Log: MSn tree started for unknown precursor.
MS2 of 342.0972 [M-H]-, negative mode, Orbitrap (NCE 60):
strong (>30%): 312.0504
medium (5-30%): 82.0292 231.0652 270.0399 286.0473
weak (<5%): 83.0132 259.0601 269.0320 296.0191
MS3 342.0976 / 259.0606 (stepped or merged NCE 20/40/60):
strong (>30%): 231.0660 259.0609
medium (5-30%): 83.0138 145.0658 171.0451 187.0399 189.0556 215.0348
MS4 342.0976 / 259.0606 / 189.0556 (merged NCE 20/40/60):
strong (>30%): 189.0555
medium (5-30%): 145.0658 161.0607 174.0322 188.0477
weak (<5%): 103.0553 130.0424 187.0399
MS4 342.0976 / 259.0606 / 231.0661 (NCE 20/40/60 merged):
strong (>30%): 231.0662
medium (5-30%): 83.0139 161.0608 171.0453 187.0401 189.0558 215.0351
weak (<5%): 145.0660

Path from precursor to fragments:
C18H16NO6-, minus C4H5NO gives C14H11O5-, minus C3H2O2 gives C11H9O3-
C18H16NO6-, minus C4H5NO gives C14H11O5-, minus CO gives C13H11O4-
Q: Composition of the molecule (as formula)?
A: C18H17NO6
Q: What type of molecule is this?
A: Benzenoids / Benzene and substituted derivatives
Q: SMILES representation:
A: CC(=O)c1c(O)c(C)c(O)c2c1OC1=CC(=O)C(=C(C)N)C(=O)C12C
Q: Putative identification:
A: Usenamine A
